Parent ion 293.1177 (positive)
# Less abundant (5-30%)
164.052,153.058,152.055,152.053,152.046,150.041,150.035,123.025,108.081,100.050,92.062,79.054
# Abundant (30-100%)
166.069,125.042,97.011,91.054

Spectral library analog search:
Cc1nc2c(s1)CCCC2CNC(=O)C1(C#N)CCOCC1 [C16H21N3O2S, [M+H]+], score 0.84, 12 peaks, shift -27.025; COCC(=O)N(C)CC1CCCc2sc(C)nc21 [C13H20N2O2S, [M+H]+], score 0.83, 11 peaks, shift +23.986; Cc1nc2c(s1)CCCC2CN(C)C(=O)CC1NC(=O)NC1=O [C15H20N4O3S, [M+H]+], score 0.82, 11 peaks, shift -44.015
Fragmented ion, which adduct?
[M+H]+
Formula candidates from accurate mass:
C12H16N6OS (-0.7 ppm), C9H14F2N6O3 (+3.0 ppm), C13H18F2O5 (-6.2 ppm); 37 CHNOPSFCl formulas within 10 ppm
MolecularFormula:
C12H16N6OS
Q: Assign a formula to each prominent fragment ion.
166.069 C9H12NS+, 164.052 C9H10NS+, 125.042 C7H9S+, 108.081 C7H10N+, 97.011 C5H5S+
Degree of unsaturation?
8
Best-matching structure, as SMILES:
Cc1nc2c(s1)CCCC2CNC(=O)Cn1cnnn1
Which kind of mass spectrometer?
Bruker timsTOF Pro 2
Collision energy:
40 eV
CCS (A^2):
161.1
